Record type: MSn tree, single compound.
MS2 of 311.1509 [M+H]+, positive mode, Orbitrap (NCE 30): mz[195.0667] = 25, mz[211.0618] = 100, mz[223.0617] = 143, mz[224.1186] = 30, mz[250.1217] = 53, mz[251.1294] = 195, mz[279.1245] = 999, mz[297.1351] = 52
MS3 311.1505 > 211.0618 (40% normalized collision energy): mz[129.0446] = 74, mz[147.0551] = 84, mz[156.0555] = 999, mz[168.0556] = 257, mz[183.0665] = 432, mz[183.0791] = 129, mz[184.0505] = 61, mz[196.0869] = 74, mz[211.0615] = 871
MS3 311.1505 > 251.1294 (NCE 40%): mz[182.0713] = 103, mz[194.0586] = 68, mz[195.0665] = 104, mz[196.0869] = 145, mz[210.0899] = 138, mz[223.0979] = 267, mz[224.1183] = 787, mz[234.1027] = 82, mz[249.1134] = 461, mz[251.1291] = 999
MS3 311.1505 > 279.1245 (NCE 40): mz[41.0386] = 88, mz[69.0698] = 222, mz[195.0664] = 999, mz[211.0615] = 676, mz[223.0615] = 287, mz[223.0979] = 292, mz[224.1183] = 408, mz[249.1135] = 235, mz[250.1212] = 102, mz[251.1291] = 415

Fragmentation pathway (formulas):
C17H19N4O2+ -(C6H12O)-> C11H7N4O+
C17H19N4O2+ -(C2H4O2)-> C15H15N4+
C17H19N4O2+ -(CH4O)-> C16H15N4O+
FORMULA	C17H18N4O2
SMILES	COC(=O)C(C#N)c1nc2ccccc2nc1N1CCCCC1
